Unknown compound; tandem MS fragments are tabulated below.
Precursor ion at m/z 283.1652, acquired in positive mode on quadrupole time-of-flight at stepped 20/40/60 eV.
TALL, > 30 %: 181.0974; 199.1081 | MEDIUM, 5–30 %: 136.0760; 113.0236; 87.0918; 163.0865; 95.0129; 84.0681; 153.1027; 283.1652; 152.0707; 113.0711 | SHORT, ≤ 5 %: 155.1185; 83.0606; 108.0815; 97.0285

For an [M+H]+ ion, the uncharged species has mass 283.1652 - 1.0073 = 282.1579 Da.
Filtering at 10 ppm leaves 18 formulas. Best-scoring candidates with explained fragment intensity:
C14H22N2O4 -0.1 ppm, 100%
C8H23N6O3P +3.5 ppm, 70%
C12H19FN6O -8.9 ppm, 71%
C10H18N8O2 +9.4 ppm, 94%
The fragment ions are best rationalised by C14H22N2O4 (delta -0.1 ppm, RDBE 5).
So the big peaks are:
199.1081 C9H15N2O3+, loss of C5H8O
181.0974 C9H13N2O2+, loss of C5H10O2
136.0760 C8H10NO+, loss of C6H13NO3
113.0236 C5H5O3+, loss of C9H18N2O
87.0918 C4H11N2+, loss of C10H12O4
For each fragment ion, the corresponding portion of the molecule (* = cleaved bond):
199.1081 *N1CCN(C(=O)C2(C(=O)O)CC2)CC1
113.0236 *C(=O)C1(C(=O)O)CC1
87.0918 *N1CCN(*)CC1
Matched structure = 1-[4-(2,2-dimethylpropanoyl)piperazine-1-carbonyl]cyclopropane-1-carboxylic acid, C14H22N2O4, CC(C)(C)C(=O)N1CCN(C(=O)C2(C(=O)O)CC2)CC1
